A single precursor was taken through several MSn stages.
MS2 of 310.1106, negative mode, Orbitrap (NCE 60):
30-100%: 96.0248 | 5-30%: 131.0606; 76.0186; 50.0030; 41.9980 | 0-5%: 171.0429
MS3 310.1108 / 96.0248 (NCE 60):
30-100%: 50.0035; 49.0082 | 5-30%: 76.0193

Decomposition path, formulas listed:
C16H13FN5O-, minus C11H10N4O gives C5H3FN-
adduct	[M-H]-
formula	C16H14FN5O
smiles	Cn1cc(-c2ncccc2CNC(=O)c2cncc(F)c2)cn1
